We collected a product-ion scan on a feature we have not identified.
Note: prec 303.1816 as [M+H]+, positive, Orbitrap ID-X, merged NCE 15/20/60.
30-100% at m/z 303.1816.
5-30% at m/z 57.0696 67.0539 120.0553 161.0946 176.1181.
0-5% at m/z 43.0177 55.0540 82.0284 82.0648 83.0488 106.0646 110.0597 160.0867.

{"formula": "C16H22N4O2", "groups": "amide; imidazole", "smiles": "CC(C)(C)c1cn2nc(C(=O)NCC3CCCO3)ccc2n1"}
